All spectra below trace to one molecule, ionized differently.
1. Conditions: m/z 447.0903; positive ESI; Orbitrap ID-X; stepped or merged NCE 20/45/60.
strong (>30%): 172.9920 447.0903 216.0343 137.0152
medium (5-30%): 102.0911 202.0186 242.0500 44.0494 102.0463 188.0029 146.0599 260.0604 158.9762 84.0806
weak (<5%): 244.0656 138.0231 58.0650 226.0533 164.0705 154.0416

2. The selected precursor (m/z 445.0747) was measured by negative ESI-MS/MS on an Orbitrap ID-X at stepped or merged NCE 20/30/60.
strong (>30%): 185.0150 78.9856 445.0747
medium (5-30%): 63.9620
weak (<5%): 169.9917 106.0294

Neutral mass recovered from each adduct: 446.0830 from 447.0903 as [M+H]+, 446.0820 from 445.0747 as [M-H]-.
What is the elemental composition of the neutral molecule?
C19H24Cl2N2O4S
Can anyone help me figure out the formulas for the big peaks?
from the [M-H]- precursor, 169.9917 C6H4NO3S-; 106.0294 C6H4NO-; 78.9856 CH3O2S-; 63.9620 O2S-
Likely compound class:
Sulfanilides
Identify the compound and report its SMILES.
CN(CCc1ccc(Cl)c(Cl)c1)CC(O)COc1ccc(NS(C)(=O)=O)cc1
